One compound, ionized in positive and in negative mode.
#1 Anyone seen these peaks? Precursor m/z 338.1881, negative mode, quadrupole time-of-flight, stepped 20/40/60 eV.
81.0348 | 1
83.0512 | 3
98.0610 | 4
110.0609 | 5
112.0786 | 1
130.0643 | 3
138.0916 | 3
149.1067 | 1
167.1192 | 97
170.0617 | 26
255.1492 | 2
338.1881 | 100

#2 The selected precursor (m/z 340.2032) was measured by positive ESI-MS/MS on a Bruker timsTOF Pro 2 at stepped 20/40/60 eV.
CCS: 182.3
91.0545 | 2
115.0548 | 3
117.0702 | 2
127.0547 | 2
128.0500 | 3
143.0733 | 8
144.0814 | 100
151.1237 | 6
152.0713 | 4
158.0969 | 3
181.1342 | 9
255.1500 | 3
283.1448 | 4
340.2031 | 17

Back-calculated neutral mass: 339.1954 from 338.1881 as [M-H]-; 339.1959 from 340.2032 as [M+H]+.
{"formula": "C20H25N3O2", "fragments": "from the [M-H]- precursor, 170.0617 C11H8NO-, 167.1192 C9H15N2O-, 110.0609 C6H8NO-, 98.0610 C5H8NO-, 83.0512 C5H7O-", "smiles": "Cc1cn(CC(=O)N2CCCC(C(=O)NC3CC3)C2)c2ccccc12"}
